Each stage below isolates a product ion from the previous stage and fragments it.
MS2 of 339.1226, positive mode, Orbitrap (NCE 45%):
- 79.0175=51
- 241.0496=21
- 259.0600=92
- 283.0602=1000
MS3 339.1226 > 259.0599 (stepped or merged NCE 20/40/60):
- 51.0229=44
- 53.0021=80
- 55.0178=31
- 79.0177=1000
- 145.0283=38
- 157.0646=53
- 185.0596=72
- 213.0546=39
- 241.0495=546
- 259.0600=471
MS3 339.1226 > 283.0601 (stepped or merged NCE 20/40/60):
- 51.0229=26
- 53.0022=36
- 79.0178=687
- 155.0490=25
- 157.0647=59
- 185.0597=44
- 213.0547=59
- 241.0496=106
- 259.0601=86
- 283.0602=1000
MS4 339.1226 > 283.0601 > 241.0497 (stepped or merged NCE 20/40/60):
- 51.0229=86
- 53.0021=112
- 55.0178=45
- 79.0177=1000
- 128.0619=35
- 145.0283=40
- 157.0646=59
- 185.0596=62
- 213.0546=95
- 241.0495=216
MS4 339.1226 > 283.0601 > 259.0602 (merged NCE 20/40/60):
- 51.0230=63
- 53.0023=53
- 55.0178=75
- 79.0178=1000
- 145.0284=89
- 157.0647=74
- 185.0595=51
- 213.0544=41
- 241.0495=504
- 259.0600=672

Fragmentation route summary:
C20H19O5+ -(C4H8)-> C16H11O5+ -(C2H2O)-> C14H9O4+
C20H19O5+ -(C4H8)-> C16H11O5+ -(C2)-> C14H11O5+
- What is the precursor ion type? [M+H]+
- Determine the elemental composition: C20H18O5
- Which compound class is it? Phenylpropanoids and polyketides > Isoflavonoids
- Where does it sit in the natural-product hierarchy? Shikimates and Phenylpropanoids / Isoflavonoids / Isoflavones
- Assigned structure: CC(C)=CCc1c(O)cc(O)c2c(=O)c(-c3ccc(O)cc3)coc12
- Compound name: Lupiwighteone
